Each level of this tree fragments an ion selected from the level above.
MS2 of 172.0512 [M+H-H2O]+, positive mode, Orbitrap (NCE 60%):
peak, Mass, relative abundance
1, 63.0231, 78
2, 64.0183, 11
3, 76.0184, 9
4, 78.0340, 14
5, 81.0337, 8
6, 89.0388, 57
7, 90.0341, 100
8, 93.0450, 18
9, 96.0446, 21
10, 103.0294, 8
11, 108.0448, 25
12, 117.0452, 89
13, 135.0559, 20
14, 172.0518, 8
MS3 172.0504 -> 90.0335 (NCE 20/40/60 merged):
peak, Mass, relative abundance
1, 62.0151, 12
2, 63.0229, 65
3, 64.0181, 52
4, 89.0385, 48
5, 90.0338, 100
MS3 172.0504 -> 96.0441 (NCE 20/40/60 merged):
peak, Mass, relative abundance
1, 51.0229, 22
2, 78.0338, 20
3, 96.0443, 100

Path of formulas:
C9H6N3O+ -(C3H2N2O)-> C6H4N+
C9H6N3O+ -(C4N2)-> C5H6NO+
{"formula": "C9H7N3O2", "smiles": "O=C(O)c1cccnc1-n1cccn1"}
